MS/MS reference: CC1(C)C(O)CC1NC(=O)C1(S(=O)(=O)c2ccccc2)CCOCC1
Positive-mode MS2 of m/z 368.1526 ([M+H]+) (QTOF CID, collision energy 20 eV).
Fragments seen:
81.0716 3 C6H9+
98.0611 6 C5H8NO+
98.0970 3 C6H12N+
125.0064 21 C6H5OS+
128.0717 6 C6H10NO2+
128.1081 4 C7H14NO+
155.0949 6 C8H13NO2+
196.1336 46 C11H18NO2+
208.1342 5 C12H18NO2+
209.1415 3 C12H19NO2+
223.0425 2 C11H11O3S+
225.0579 4 C11H13O3S+
226.1441 53 C12H20NO3+
253.0544 4 C12H13O4S+
270.0805 19 C12H16NO4S+
350.1429 12 C18H24NO4S+
368.1532 100 C18H26NO5S+
Ion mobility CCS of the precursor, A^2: 181.6
